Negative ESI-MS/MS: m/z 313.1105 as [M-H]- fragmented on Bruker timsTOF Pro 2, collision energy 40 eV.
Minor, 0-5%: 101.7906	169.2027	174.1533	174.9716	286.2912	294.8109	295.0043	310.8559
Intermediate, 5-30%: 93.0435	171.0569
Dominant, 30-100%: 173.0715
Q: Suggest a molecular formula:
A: C16H15FN4O2
Q: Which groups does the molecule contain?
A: amide, benzene ring, pyrazole
Q: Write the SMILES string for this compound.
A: c1nn(CCF)cc1C(=O)Nc1cc(-c2ncco2)ccc1C
Q: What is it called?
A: 1-(2-fluoroethyl)-N-[2-methyl-5-(1,3-oxazol-2-yl)phenyl]-1H-pyrazole-4-carboxamide
